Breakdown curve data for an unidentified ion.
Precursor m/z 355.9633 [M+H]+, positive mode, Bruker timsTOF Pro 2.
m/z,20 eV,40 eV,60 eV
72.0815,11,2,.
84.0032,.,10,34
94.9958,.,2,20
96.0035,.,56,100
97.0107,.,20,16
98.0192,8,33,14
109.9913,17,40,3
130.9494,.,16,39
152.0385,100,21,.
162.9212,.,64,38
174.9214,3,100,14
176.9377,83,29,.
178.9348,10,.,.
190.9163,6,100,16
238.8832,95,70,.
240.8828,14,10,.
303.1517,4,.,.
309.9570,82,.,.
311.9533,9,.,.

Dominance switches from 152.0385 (C4H10NO3S+) to 96.0035 (C5H4S+) across the collision energy range.
Label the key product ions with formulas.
309.9570 C9H13BrNO2S2+; 238.8832 C5H4BrO2S2+; 176.9377 C5H6BrS+; 174.9214 C5H4BrS+; 162.9212 C4H4BrS+; 152.0385 C4H10NO3S+; 109.9913 CH4NO3S+; 98.0192 C5H6S+
Molecular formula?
C10H14BrNO4S2
Annotation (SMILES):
CCCN(CC(=O)O)S(=O)(=O)c1sc(C)cc1Br
